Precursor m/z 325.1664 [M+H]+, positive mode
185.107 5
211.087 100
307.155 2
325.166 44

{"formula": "C18H20N4O2", "smiles": "c1(C(=O)NC2CCN(C)C2=O)ccccc1NCc1cccnc1", "instrument": "Bruker timsTOF Pro 2", "collision_energy": "20 eV", "ccs": "172.4"}
